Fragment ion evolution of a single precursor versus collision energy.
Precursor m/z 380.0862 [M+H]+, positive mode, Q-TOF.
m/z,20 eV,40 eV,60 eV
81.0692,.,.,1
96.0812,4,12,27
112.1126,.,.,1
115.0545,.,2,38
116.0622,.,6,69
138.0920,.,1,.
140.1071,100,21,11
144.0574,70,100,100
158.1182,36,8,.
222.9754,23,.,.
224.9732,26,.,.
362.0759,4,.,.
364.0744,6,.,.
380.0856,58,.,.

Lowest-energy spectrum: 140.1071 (C8H14NO+) on top. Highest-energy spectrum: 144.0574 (C10H8O+) on top.
Question: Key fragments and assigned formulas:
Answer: 222.9754 C10H8BrO+; 158.1182 C8H16NO2+; 144.0574 C10H8O+; 140.1071 C8H14NO+; 116.0622 C9H8+; 115.0545 C9H7+; 96.0812 C6H10N+
Question: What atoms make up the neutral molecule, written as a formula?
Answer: C18H22BrNO3
Question: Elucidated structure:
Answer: O=C(O)CCC1CCCN(C(=O)C2CC2c2ccc(Br)cc2)C1
